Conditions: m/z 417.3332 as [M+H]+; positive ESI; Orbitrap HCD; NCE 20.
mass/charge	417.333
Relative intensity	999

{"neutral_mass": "416.3264", "candidate_formulas": "C23H48N2S2 (+0.1 ppm), C23H40N6O (-1.0 ppm), C18H40F4N6 (+2.1 ppm), C22H44N2O5 (+2.2 ppm); 8 CHNOPSFCl formulas within 5 ppm", "formula": "C23H40N6O"}
